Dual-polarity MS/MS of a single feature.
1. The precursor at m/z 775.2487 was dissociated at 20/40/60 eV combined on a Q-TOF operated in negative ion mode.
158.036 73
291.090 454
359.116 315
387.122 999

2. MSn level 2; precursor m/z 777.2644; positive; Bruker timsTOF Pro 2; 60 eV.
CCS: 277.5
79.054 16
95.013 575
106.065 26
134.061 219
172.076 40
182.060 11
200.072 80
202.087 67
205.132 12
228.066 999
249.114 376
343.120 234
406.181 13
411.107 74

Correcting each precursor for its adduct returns 388.1280 from 775.2487 as [2M-H]-, 388.1286 from 777.2644 as [2M+H]+.
{"formula": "C20H16N6O3", "fragments": "from the [2M-H]- precursor, 387.122 C20H15N6O3-", "smiles": "Cc1ccc(C(=O)Nc2cccc(-n3cnnn3)c2)cc1NC(=O)c1ccco1"}
